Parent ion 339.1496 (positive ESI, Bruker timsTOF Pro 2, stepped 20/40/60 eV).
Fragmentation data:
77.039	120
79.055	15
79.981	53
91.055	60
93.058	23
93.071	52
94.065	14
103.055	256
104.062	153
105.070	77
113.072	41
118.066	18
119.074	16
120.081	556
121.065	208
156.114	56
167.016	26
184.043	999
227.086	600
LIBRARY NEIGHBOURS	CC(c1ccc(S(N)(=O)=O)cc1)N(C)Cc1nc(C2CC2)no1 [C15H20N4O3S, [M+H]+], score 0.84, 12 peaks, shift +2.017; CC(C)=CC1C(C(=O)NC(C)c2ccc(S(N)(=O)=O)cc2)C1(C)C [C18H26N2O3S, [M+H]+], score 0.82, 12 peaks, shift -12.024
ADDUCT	[M+H]+
FORMULA	C15H22N4O3S
FRAGMENTS	227.086 C10H15N2O2S+; 184.043 C8H10NO2S+; 156.114 C7H14N3O+; 105.070 C8H9+; 104.062 C8H8+; 103.055 C8H7+; 91.055 C7H7+; 77.039 C6H5+
GROUPS	tertiary amine, sulfonamide, benzene ring
SMILES	c1(S(N)(=O)=O)ccc(C(C)N(C)Cc2nc(CCC)no2)cc1
NAME	4-(1-{methyl[(3-propyl-1,2,4-oxadiazol-5-yl)methyl]amino}ethyl)benzene-1-sulfonamide
